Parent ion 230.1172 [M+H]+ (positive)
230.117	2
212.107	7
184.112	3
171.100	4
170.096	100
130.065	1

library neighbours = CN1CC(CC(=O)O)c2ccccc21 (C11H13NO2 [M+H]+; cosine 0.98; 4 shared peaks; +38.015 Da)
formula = C14H15NO2
fragments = 212.107 C14H14NO+; 184.112 C13H14N+; 170.096 C12H12N+
neutral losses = H2O (water) to 212.107, CH2O2 (formic acid (or H2O + CO)) to 184.112, C2H4O2 (acetic acid) to 170.096
rdbe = 8
groups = carboxylic acid, benzene ring, indole
smiles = O=C(O)CC1CCCc2c1[nH]c1ccccc21
name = 2-(2,3,4,9-tetrahydro-1H-carbazol-1-yl)acetic acid
instrument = Orbitrap ID-X
collision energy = NCE 30%
